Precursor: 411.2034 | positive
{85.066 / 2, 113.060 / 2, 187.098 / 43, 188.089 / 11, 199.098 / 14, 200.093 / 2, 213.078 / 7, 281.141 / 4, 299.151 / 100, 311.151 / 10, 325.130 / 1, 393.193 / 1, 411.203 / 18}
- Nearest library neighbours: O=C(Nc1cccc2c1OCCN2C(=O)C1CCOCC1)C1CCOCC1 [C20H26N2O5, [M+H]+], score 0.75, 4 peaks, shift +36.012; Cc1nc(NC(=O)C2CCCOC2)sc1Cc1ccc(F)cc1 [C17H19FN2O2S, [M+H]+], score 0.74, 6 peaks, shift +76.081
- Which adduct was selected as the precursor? [M+H]+
- Deduce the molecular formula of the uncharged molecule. C22H26N4O4
- Elemental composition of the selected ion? C22H27N4O4+
- Product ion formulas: 299.151 C16H19N4O2+; 199.098 C11H11N4+; 187.098 C10H11N4+
- Structural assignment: O=C(Nc1cc(NC(=O)C2CCCOC2)nc(-c2ccccc2)n1)C1CCCOC1
- Library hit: N-[6-(oxane-3-amido)-2-phenylpyrimidin-4-yl]oxane-3-carboxamide
- MS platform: Bruker timsTOF Pro 2
- Collision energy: 40 eV
- CCS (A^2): 206.6
